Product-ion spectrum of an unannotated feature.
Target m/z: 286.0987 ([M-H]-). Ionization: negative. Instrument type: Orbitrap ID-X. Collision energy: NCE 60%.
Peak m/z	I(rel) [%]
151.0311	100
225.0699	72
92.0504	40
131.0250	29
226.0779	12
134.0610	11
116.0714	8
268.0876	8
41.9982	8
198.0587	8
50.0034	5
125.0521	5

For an [M-H]- ion, the uncharged species has mass 286.0987 + 1.0073 = 287.1060 Da.
Mass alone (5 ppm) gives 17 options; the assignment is C15H14FN3O2, error -3.6 ppm, RDBE 10.
Product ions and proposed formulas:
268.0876 C15H11FN3O-, loss of water (H2O)
226.0779 C13H9FN3-, loss of C2H4O2
198.0587 C12H7FN2-, loss of C3H6NO2
151.0311 C7H4FN2O-, loss of C8H9NO
134.0610 C8H8NO-, loss of C7H5FN2O
131.0250 C7H3N2O-, loss of C8H10FNO
125.0521 C6H6FN2-, loss of C9H7NO2
92.0504 C6H6N-, loss of C9H7FN2O2
41.9982 CNO-, loss of C14H13FN2O; cyanate
Structural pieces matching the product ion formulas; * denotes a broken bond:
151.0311 *C(=O)Nc1ccc(F)cc1N
134.0610 *c1ccc(NC(C)=O)cc1
125.0521 *Nc1ccc(F)cc1N
What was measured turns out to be CC(=O)Nc1ccc(C(=O)Nc2ccc(F)cc2N)cc1, i.e. C15H14FN3O2.
